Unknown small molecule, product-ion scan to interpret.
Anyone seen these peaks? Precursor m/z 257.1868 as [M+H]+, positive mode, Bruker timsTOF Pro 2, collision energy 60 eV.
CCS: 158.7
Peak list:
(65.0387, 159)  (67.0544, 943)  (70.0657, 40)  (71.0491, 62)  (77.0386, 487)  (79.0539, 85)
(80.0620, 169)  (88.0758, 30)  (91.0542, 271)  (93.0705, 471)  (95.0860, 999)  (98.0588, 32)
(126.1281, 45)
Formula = C13H24N2O3
Smiles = CN(CC1CCCCC1O)C(=O)NC1CCOC1
